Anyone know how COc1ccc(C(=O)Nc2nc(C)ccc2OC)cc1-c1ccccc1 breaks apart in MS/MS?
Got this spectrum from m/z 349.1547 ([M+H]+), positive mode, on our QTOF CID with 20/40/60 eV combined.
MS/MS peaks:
strong (>30%): 168.058 [C12H8O+] 211.076 [C14H11O2+] 349.155 [C21H21N2O3+]
medium (5-30%): 140.063 [C11H8+] 152.063 [C12H8+] 153.070 [C12H9+] 155.086 [C12H11+] 183.081 [C13H11O+] 331.144 [C21H19N2O2+]
CCS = 189.4
